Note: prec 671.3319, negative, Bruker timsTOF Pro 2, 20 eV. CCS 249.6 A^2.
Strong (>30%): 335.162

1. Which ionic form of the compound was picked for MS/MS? [2M-H]-
2. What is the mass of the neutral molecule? 336.1699
3. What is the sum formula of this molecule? C18H20N6O
4. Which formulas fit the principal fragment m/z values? 335.162 C18H19N6O-
